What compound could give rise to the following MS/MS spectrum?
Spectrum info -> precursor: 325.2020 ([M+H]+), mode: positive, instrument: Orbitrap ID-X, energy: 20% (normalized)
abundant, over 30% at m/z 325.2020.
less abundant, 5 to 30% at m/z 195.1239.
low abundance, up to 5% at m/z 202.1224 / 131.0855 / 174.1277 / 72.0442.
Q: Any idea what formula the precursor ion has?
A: C19H25N4O+
Q: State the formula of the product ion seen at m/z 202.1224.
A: C13H16NO+
Q: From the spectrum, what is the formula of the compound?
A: C19H24N4O
Q: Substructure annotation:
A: amide, benzene ring
Q: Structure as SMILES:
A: CN(C(=O)Cn1nnc2c1CCCC2)C1CCCc2ccccc21
